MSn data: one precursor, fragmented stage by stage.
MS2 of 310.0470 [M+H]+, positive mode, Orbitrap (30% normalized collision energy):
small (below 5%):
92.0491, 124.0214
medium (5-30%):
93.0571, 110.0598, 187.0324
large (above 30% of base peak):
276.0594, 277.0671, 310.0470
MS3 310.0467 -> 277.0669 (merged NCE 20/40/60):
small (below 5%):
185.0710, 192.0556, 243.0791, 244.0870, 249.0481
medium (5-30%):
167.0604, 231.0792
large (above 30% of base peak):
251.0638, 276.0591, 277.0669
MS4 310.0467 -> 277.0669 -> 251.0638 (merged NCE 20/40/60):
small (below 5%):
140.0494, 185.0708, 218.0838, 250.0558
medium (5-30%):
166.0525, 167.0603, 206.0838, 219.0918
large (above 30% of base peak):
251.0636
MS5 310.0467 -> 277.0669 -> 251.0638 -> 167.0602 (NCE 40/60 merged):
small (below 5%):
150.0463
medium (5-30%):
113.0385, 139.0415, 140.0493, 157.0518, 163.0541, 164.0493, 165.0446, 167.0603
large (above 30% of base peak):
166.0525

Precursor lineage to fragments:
C16H12N3S2+ -(HS)-> C16H11N3S+ -(CN)-> C15H11N2S+
Assigned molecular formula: C16H11N3S2
In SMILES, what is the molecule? N#Cc1ccc(-c2cccs2)nc1SCc1ccccn1
